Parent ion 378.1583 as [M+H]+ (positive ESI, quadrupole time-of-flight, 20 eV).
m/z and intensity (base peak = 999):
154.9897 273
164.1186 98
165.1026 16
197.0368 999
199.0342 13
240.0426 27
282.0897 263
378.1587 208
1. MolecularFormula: C19H24ClN3O3
2. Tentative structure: Cc1nn(C)cc1C1OCCC1NC(=O)c1ccc(OC(C)C)cc1Cl
